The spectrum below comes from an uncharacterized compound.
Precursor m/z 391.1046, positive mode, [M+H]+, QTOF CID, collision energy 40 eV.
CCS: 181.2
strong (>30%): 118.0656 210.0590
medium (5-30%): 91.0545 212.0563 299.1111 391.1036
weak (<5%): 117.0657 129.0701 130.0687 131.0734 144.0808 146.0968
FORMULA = C18H16F2N4O2S
GROUPS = aniline nitrogen, sulfonamide, benzene ring, pyrimidine, aryl fluoride
SMILES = C1CCS(=O)(=O)N1c1cccc(CNc2ncnc3cc(F)c(F)cc23)c1
